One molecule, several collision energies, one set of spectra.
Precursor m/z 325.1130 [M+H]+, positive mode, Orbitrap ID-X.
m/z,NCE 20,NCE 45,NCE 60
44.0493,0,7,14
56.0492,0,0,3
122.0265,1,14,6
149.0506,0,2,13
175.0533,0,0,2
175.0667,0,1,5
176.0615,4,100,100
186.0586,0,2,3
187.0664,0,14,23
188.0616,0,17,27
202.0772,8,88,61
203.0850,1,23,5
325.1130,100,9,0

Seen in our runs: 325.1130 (C14H18FN4O2S+) tops the low-energy scan, 176.0615 (C9H7FN3+) tops the high-energy scan.
1. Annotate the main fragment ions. 202.0772 C11H9FN3+, 188.0616 C10H7FN3+, 187.0664 C11H8FN2+, 176.0615 C9H7FN3+, 149.0506 C8H6FN2+, 122.0265 C3H8NO2S+, 44.0493 C2H6N+
2. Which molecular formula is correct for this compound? C14H17FN4O2S
3. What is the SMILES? CN(CC1CN(c2ncnc3cc(F)ccc23)C1)S(C)(=O)=O
4. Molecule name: N-{[1-(7-fluoroquinazolin-4-yl)azetidin-3-yl]methyl}-N-methylmethanesulfonamide
